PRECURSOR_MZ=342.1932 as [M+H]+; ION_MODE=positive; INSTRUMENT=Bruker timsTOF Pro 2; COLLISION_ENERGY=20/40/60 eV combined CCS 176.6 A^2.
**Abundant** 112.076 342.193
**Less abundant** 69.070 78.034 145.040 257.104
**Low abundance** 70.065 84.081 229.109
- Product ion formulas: 257.104 C13H13N4O2+, 145.040 C8H5N2O+, 112.076 C6H10NO+, 78.034 C5H4N+, 69.070 C5H9+
- What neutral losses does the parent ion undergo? C5H11N (piperidine) to 257.104
- Empirical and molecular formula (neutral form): C18H23N5O2
- Index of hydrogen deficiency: 10
- Structural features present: urea, pyridine, piperidine, piperazine, pyrimidine
- What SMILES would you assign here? c1c(N2CCN(C(=O)N3CCCCC3)CC2)nc2ccccn2c1=O
